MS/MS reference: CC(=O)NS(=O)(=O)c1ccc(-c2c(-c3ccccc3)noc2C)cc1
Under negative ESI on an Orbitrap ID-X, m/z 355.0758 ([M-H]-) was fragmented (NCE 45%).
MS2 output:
119.0498=999, 234.0925=479 (C16H12NO-), 145.0529=463 (C9H7NO-), 207.0688=340, 173.0480=328, 250.0875=245, 147.0449=203, 252.0339=155
